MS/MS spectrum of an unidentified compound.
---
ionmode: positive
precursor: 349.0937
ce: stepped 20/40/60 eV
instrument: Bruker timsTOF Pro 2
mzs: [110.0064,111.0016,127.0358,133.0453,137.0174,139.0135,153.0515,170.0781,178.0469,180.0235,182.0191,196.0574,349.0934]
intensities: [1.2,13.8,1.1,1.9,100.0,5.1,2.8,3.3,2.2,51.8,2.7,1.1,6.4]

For [M+H]+ the neutral molecule weighs 349.0937 - 1.0073 = 348.0864.
107 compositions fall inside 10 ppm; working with C16H14F2N4OS (+2.3 ppm; RDBE 11).
Diagnostic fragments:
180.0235 C7H6N3OS+, loss of C9H9F2N
170.0781 C9H10F2N+, loss of C7H5N3OS
Which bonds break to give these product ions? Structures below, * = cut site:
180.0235 *C(=O)NCc1cn2ccsc2n1
170.0781 *N1CCc2c(F)cc(F)cc2C1
Note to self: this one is O=C(NCc1cn2ccsc2n1)N1CCc2c(F)cc(F)cc2C1, C16H14F2N4OS.
